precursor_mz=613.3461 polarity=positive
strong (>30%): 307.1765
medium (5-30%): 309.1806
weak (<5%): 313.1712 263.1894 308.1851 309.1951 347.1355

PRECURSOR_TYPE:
[2M+H]+
Molecular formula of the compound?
C15H22N4O3
Index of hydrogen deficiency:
7
Deduced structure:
CN1CCC2OCCN(C(=O)c3cc(C(N)=O)cn3C)C2C1
Instrument:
Bruker timsTOF Pro 2
CE:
20 eV
CCS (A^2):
241.3
